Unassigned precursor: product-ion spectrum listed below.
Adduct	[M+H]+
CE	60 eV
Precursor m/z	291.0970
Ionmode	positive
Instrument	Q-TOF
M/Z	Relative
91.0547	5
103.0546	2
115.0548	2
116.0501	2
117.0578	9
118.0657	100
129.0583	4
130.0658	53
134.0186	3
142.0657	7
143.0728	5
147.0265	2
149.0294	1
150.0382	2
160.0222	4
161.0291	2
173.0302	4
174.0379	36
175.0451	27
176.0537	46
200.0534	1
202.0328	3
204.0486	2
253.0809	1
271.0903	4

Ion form [M+H]+; neutral M computed as 291.0970 - 1.0073 = 290.0897.
Elemental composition C15H15FN2OS (+2.8 ppm, RDBE 9), picked from 44 formulas within 10 ppm.
Reading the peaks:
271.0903 C15H15N2OS+, loss of hydrogen fluoride (FH)
202.0328 C11H8NOS+, loss of C4H8FN
175.0451 C10H9NS+, loss of C5H7FNO
173.0302 C7H8FNOS+, loss of C8H8N
118.0657 C5H9FNO+, loss of C10H7NS
Substructures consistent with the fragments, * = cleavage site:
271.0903 *C1CCN(C(=O)c2ccc(-c3ccncc3C)s2)C1
202.0328 *C(=O)c1ccc(-c2ccncc2C)s1
175.0451 *c1ccc(-c2ccncc2C)s1
118.0657 *C(=O)N1CCC(F)C1
Name: 4-{5-[(3S)-3-fluoropyrrolidine-1-carbonyl]thiophen-2-yl}-3-methylpyridine; Formula: C15H15FN2OS; SMILES: Cc1cnccc1-c1ccc(C(=O)N2CCC(F)C2)s1
